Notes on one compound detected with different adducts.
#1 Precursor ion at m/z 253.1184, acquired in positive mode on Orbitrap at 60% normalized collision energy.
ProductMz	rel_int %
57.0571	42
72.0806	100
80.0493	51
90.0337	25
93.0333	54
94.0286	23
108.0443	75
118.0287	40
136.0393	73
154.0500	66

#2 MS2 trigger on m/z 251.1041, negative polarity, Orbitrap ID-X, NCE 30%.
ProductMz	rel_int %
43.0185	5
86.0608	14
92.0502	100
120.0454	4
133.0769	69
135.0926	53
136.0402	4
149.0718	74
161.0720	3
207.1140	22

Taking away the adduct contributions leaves 252.1111 from 253.1184 as [M+H]+; 252.1114 from 251.1041 as [M-H]-.
Elemental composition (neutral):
C12H16N2O4
Annotate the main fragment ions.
from the [M+H]+ precursor, 136.0393 C7H6NO2+; 108.0443 C6H6NO+; 80.0493 C5H6N+; 72.0806 C4H10N+; 57.0571 C3H7N+
Can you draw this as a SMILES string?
O=C(O)c1ccc(C(=O)N(C)CC(C)O)nc1C
